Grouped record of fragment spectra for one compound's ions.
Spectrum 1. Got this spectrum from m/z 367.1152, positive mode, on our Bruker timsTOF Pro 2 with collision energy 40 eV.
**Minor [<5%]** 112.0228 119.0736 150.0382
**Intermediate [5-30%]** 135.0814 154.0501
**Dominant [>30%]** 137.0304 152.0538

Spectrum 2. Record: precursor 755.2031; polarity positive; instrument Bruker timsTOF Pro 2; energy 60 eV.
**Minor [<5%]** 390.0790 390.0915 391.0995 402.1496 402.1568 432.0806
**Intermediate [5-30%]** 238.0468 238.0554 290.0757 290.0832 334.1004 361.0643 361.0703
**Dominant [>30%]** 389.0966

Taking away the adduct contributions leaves 366.1079 from 367.1152 as [M+H]+, 366.1069 from 755.2031 as [2M+Na]+.
1. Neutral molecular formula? C17H22N2O3S2
2. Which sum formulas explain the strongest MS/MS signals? from the [2M+Na]+ precursor, 389.0966 C17H22N2NaO3S2+
3. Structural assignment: COc1cc(C)c(S(=O)(=O)NC2(c3nc(C)cs3)CCC2)cc1C
4. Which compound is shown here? 4-methoxy-2,5-dimethyl-N-[1-(4-methyl-1,3-thiazol-2-yl)cyclobutyl]benzene-1-sulfonamide
